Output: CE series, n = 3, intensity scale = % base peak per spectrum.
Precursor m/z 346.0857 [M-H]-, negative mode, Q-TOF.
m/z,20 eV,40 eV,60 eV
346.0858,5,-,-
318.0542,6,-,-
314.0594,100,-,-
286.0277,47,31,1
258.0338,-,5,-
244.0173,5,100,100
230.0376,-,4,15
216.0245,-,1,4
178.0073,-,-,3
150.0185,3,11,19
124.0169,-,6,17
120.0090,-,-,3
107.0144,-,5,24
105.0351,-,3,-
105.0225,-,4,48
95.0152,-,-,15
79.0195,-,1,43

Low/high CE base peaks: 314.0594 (C17H13ClNO3-) / 244.0173 (C13H7ClNO2-).
Which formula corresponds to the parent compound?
C18H18ClNO4
What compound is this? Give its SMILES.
COC(=O)Cc1occc1C(=O)NC1(c2ccc(Cl)cc2)CCC1
